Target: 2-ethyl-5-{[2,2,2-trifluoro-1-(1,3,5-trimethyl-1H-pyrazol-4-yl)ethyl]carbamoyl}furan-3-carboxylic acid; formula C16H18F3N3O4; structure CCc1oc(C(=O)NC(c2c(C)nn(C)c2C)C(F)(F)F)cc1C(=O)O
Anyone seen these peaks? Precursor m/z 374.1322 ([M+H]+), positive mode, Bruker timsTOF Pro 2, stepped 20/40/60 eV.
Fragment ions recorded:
<mzs>141.083 167.035 171.074 191.080 374.133</mzs>
<intensities>17 6 3 100 44</intensities>
<ion>"" "C8H7O4+" "" "C8H10F3N2+" "C16H19F3N3O4+"</ion>
Ion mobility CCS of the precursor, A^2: 188.9
